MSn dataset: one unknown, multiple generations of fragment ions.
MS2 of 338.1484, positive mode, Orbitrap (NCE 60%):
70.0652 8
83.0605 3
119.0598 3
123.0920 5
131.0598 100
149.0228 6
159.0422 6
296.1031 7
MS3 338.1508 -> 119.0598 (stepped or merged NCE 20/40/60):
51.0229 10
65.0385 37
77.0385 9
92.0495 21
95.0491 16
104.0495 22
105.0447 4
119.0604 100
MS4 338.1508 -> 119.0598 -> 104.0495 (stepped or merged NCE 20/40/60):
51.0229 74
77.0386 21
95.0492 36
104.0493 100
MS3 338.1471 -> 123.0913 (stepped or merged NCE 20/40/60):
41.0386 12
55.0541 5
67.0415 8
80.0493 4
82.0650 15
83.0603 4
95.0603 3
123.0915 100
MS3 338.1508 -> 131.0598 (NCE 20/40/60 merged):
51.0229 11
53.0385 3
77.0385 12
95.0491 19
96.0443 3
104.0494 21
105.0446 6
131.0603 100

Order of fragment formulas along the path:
C19H20N3O3+ -(C12H13NO3)-> C7H7N2+ -(HN)-> C7H6N+
C19H20N3O3+ -(C11H13NO3)-> C8H7N2+
Ion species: [M+H]+. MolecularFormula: C19H19N3O3. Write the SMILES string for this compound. c1(CNC(=O)c2ccc3c(c2)OCO3)ccc2c(c1)ncn2C(C)C. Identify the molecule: N-{[1-(PROPAN-2-YL)-1H-1,3-BENZODIAZOL-5-YL]METHYL}-2H-1,3-BENZODIOXOLE-5-CARBOXAMIDE.
